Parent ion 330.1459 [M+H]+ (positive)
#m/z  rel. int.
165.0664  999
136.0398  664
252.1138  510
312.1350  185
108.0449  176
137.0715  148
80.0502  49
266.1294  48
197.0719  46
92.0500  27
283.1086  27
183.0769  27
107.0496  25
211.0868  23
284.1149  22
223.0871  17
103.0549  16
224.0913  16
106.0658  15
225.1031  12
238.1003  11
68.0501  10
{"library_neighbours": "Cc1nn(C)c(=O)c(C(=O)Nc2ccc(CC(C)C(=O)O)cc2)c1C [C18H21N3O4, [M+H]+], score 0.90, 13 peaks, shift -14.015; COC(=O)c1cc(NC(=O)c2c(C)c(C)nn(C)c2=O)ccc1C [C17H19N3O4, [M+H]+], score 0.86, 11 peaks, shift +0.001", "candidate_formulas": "C17H19N3O4 (+3.2 ppm), C9H24ClN7O2S (-4.4 ppm), C11H20N7O3P (+6.4 ppm), C14H29ClFNS2 (-8.4 ppm); 47 CHNOPSFCl formulas within 10 ppm", "formula": "C17H19N3O4", "smiles": "Cc1nn(C)c(=O)c(C(=O)Nc2ccc(CCC(=O)O)cc2)c1C", "instrument": "Bruker timsTOF Pro 2", "collision_energy": "40 eV", "ccs": "179.3"}
